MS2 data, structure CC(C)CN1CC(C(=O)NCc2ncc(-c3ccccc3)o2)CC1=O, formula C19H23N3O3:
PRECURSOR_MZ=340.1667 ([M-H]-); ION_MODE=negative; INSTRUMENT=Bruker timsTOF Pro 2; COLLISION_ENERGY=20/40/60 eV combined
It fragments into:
65.999:380[C3NO-] 77.040:59[C6H5-] 102.034:141 144.045:999[C9H6NO-] 340.166:972[C19H22N3O3-]
CCS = 195.2
